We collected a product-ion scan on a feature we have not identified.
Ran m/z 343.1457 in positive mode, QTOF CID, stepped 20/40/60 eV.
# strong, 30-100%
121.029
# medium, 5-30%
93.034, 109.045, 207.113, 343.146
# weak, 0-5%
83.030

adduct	[M+H]+
formula	C19H19FN2O3
smiles	O=C(Cc1ccc(F)cc1)N1CCN(C(=O)c2cccc(O)c2)CC1
